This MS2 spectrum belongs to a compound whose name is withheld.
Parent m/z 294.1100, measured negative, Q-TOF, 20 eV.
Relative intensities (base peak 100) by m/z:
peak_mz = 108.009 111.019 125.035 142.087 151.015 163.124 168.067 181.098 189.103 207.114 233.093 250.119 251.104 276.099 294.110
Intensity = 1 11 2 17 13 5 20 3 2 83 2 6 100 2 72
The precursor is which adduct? [M-H]-
Mass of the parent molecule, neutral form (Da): 295.1168
Parent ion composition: C13H16N3O5-
Interpreted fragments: 168.067 C8H10NO3-, 151.015 C6H3N2O3-, 142.087 C7H12NO2-
Q: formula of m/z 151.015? C6H3N2O3-
Assign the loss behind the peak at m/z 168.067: C5H6N2O2
Which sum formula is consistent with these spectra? C13H17N3O5
What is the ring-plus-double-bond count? 7
Which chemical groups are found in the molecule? carboxylic acid; amide; pyrimidine
Translate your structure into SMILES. O=C(Cn1ccc(=O)[nH]c1=O)NC1(C(=O)O)CCCCC1
